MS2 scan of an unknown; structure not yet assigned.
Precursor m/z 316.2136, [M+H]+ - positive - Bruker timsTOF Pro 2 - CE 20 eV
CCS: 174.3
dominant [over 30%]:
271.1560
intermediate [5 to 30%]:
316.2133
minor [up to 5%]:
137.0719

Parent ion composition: C17H26N5O+
What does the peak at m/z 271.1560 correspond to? C15H19N4O+
Annotated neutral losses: C2H7N (dimethylamine or ethylamine) to 271.1560
Best-fit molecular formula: C17H25N5O
Substructure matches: amide; tertiary amine; pyridine; pyrazole
Chemical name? N-[2-(dimethylamino)ethyl]-1-ethyl-3-methyl-N-[(pyridin-2-yl)methyl]-1H-pyrazole-5-carboxamide
Suggested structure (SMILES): CCn1nc(C)cc1C(=O)N(CCN(C)C)Cc1ccccn1
